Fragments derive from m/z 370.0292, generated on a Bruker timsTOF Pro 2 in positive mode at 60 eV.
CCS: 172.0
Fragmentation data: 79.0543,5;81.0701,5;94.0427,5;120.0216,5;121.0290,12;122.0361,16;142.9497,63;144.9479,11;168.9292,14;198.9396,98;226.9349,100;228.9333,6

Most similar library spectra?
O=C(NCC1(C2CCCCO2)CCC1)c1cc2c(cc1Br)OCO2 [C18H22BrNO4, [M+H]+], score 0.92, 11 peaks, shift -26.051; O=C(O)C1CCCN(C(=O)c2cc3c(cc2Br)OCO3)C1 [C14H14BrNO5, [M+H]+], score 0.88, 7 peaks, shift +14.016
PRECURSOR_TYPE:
[M+H]+
Mass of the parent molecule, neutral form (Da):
369.0212
Which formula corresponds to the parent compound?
C15H16BrNO5
Proposed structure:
O=C(NC1CCC(C(=O)O)CC1)c1cc2c(cc1Br)OCO2
What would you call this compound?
4-(6-bromo-1,3-dioxaindane-5-amido)cyclohexane-1-carboxylic acid
